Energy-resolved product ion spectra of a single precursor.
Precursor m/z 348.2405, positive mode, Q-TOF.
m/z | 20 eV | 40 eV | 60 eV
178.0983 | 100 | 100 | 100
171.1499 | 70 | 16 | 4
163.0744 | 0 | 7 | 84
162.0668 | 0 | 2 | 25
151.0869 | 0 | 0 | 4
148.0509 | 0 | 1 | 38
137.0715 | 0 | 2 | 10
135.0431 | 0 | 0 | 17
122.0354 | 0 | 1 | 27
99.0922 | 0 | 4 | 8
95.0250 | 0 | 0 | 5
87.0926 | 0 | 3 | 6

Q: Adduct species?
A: [M+H]+
Q: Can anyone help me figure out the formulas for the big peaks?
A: 178.0983 C9H12N3O+, 171.1499 C9H19N2O+, 162.0668 C8H8N3O+, 148.0509 C7H6N3O+, 137.0715 C7H9N2O+, 122.0354 C5H4N3O+
Q: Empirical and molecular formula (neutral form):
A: C18H29N5O2
Q: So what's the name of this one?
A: N-(2-tert-butylpyrimidin-5-yl)-4-(oxan-4-yl)piperazine-1-carboxamide
Q: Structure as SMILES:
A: CC(C)(C)c1ncc(NC(=O)N2CCN(C3CCOCC3)CC2)cn1
